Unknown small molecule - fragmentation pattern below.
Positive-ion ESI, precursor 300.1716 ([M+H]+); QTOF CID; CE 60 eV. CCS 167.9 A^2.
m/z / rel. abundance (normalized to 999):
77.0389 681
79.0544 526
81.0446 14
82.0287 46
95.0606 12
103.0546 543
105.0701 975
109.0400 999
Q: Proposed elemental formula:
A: C17H21N3O2
Q: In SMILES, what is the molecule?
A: Cn1cc(C(=O)N(CCc2ccccc2)C2CCOC2)cn1
Q: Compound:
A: 1-methyl-N-(oxolan-3-yl)-N-(2-phenylethyl)-1H-pyrazole-4-carboxamide
